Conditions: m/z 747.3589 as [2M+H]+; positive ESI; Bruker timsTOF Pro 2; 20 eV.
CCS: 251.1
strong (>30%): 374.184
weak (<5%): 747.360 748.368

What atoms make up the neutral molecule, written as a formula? C18H23N5O4
